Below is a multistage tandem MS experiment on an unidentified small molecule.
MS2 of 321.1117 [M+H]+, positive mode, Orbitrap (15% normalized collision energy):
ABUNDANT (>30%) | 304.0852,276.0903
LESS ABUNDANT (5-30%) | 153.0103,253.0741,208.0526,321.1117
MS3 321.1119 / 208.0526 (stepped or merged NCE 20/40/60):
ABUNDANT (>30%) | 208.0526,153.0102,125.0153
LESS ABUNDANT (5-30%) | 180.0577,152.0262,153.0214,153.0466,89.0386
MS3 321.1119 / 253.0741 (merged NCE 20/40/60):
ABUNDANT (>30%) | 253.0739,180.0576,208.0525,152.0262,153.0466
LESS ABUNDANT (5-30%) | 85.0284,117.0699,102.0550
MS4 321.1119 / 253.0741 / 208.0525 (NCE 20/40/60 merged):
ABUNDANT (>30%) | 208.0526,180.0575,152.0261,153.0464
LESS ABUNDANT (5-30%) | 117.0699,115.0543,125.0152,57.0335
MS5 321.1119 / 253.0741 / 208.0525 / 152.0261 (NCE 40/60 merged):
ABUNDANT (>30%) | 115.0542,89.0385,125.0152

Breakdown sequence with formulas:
C15H18ClN4O2+, minus C4H7N3O gives C11H11ClNO+
C15H18ClN4O2+, minus C3H4N2 gives C12H14ClN2O2+, minus CH3NO gives C11H11ClNO+, minus C3H4O gives C8H7ClN+
{"formula": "C15H17ClN4O2", "smiles": "Cc1cc(C(=O)NC(C)(Cn2cccn2)C(N)=O)ccc1Cl"}
